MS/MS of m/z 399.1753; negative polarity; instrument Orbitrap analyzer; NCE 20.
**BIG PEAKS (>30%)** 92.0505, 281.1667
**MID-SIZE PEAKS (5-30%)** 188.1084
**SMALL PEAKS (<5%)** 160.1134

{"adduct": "[M-H]-", "formula": "C22H28N2O3S", "rdbe": "10", "groups": "sulfone, urea, benzene ring", "smiles": "C(c1ccc(C(C)(C)C)cc1)N(C(=O)Nc1ccccc1)C1CCS(=O)(=O)C1"}
